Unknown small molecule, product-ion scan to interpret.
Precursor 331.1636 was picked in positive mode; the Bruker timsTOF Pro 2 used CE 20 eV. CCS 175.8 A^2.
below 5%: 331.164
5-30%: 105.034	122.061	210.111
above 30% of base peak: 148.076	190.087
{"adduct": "[M+H]+", "formula": "C16H21F3N2O2", "smiles": "CCCN(CC(F)(F)F)C(=O)CC(C)NC(=O)c1ccccc1"}
